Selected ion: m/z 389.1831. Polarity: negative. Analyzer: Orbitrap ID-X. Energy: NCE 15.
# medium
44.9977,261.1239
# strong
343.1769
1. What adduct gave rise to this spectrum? [M+HCOO]-
2. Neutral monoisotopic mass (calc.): 344.1848
3. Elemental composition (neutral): C18H24N4O3
4. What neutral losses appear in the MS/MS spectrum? CH2O2 (formic acid from the adduct) to 343.1769
5. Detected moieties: amide; alcohol; aniline nitrogen; benzene ring; morpholine; pyrazole
6. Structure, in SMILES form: Cc1cc(C(=O)NCC(O)c2ccnn2C)ccc1N1CCOCC1
